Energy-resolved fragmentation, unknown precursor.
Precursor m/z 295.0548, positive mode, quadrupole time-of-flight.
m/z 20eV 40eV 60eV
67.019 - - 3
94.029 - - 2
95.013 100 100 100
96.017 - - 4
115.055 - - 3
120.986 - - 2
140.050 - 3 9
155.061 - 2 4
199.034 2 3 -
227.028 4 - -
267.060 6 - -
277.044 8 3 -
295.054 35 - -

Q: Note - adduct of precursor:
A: [M+H]+
Q: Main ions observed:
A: 95.013 C5H3O2+
Q: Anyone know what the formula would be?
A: C16H10N2O2S
Q: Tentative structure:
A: N#Cc1cc(-c2ccccc2)sc1NC(=O)c1ccoc1
